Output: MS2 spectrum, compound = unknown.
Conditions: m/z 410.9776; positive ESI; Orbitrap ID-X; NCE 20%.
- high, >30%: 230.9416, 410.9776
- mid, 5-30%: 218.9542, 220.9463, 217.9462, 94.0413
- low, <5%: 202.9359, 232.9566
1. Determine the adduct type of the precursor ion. [M+H]+
2. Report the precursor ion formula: C14H12IN4OS+
3. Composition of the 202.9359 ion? C6H4I+
4. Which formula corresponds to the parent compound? C14H11IN4OS
5. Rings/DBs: 11
6. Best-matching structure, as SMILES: CC(=O)c1nnc(-c2cccs2)n1Nc1ccc(I)cc1
